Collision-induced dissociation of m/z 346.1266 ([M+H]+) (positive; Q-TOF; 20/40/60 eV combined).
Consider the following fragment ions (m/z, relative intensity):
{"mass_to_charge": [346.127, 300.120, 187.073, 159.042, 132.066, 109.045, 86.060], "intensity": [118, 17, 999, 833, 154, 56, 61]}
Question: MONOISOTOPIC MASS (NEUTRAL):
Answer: 345.1188
Question: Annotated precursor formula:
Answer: C16H19F3NO4+
Question: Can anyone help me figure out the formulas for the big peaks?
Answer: 187.073 C10H10F3+; 132.066 C5H10NO3+; 109.045 C7H6F+; 86.060 C4H8NO+
Question: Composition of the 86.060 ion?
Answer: C4H8NO+
Question: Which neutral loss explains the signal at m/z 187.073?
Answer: C6H9NO4
Question: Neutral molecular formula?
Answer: C16H18F3NO4
Question: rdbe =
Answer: 7
Question: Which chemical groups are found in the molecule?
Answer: carboxylic acid, amide, benzene ring, morpholine, trifluoromethyl
Question: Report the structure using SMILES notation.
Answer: CC(C)(C(=O)N1CCOC(C(=O)O)C1)c1cccc(C(F)(F)F)c1
